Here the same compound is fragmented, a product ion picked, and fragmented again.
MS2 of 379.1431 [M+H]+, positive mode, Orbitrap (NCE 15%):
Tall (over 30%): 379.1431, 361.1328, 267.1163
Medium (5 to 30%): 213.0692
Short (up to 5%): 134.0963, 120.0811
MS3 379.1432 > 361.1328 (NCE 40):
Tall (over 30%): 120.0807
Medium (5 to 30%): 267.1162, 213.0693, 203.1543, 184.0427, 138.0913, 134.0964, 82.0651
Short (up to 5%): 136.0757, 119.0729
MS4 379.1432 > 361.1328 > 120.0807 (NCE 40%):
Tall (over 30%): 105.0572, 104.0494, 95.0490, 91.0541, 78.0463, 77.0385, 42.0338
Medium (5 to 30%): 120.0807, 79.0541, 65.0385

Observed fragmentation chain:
C17H23N4O4S+ -(H2O)-> C17H21N4O3S+ -(C9H11N3O3S)-> C8H10N+
{"formula": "C17H22N4O4S", "smiles": "CN(C)c1cccc(S(=O)(=O)N2CCCC(n3cc(C(=O)O)cn3)C2)c1"}
